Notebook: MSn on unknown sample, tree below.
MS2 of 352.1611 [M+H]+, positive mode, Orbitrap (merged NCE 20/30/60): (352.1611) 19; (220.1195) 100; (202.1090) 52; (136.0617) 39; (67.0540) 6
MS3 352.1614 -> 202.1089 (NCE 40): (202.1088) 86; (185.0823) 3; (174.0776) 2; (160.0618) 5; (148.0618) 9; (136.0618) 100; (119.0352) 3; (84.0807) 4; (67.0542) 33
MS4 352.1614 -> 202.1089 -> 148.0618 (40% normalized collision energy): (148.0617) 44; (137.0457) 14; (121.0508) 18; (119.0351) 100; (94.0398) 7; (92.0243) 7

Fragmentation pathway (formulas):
C15H22N5O5+ -(C5H10O5)-> C10H12N5+ -(C4H6)-> C6H6N5+
formula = C15H21N5O5
smiles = OCC1OC(n2cnc3c(NC4CCCC4O)ncnc32)C(O)C1O
name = N-2-Hydroxycyclopentyladenosine
